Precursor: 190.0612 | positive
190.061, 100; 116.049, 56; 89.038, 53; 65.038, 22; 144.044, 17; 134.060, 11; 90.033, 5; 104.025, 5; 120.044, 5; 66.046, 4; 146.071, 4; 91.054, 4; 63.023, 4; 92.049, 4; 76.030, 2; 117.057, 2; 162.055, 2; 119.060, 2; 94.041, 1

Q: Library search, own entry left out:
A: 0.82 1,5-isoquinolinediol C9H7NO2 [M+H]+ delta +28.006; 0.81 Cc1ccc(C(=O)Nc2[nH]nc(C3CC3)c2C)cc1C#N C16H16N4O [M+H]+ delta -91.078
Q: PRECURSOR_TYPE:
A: [M+H]+
Q: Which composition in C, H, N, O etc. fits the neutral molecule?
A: C9H7N3O2
Q: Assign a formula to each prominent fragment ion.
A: 146.071 C8H8N3+, 89.038 C7H5+
Q: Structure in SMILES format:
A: O=C(O)c1ccccc1-n1ccnn1
Q: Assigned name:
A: 2-(1H-1,2,3-TRIAZOL-1-YL)BENZOIC ACID
Q: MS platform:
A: Orbitrap ID-X
Q: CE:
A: merged NCE 20/30/45/60
